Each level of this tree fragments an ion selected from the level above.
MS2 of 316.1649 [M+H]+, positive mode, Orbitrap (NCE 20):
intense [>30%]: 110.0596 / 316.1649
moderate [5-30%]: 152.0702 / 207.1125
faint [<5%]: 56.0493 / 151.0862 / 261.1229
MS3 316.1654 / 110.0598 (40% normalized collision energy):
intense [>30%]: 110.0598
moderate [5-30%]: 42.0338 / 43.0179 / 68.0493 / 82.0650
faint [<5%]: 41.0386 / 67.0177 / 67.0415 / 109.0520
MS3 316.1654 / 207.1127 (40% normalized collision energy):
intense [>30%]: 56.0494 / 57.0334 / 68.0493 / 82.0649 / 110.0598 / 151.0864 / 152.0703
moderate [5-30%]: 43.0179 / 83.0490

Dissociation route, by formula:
C17H22N3O3+, minus C11H14N2O2 gives C6H8NO+
C17H22N3O3+, minus C6H7NO gives C11H15N2O2+
formula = C17H21N3O3
smiles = Cc1cc(OC2CN(C(=O)CCc3c(C)noc3C)C2)ccn1
